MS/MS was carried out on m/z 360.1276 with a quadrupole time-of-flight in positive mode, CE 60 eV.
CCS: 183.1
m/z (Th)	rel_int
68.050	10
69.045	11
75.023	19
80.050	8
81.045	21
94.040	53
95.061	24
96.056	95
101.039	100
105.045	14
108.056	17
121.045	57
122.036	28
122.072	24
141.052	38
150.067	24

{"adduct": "[M+H]+", "fragments": "121.045 C8H6F+, 101.039 C8H5+, 96.056 C4H6N3+", "formula": "C17H15F2N5O2", "groups": "lactam; benzene ring; pyrazole; aryl fluoride", "smiles": "C(C)(c1noc(C2CC(=O)N(c3cn[nH]c3)C2)n1)c1c(F)cccc1F"}
